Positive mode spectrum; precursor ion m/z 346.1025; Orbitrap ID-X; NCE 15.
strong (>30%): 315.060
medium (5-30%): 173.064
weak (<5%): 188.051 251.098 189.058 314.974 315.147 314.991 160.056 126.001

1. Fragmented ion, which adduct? [M+H]+
2. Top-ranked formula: C17H16FN3O2S
3. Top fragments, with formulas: 315.060 C16H12FN2O2S+
4. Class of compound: Pyrroles / Substituted pyrroles
5. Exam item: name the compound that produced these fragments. Vonoprazan
6. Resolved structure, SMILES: CNCc1cc(-c2ccccc2F)n(S(=O)(=O)c2cccnc2)c1
